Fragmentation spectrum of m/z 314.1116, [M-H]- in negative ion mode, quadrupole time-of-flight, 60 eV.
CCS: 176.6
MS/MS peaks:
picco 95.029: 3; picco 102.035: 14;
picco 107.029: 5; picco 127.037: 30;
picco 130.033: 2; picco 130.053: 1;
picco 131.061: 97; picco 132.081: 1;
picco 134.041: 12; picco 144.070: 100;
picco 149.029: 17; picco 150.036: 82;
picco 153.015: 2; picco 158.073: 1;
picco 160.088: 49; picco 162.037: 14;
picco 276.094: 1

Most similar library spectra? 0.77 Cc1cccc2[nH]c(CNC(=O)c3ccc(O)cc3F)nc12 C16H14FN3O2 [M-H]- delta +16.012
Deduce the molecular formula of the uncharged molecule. C17H15F2N3O
Resolved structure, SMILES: c1(F)cccc(F)c1CC(=O)NCc1nc2cc(C)ccc2[nH]1
